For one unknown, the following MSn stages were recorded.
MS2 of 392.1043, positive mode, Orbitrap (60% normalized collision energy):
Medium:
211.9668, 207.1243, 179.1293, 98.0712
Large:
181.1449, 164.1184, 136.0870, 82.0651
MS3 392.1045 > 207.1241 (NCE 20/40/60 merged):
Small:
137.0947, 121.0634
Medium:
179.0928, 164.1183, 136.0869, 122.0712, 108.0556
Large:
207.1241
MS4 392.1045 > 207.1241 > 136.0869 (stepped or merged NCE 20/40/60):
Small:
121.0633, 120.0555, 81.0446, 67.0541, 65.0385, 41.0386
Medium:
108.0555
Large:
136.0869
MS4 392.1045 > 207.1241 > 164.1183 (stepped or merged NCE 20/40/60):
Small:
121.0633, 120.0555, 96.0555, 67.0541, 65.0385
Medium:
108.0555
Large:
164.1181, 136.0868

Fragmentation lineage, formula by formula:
C18H20Cl2N5O+ -(C8H5Cl2N)-> C10H15N4O+ -(C3H5NO)-> C7H10N3+
C18H20Cl2N5O+ -(C8H5Cl2N)-> C10H15N4O+ -(CHNO)-> C9H14N3+
What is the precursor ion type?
[M+H]+
Predicted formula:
C18H19Cl2N5O
Structure, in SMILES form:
CCn1cnnc1C1CCN(C(=O)c2cc3c(Cl)c(Cl)ccc3[nH]2)CC1
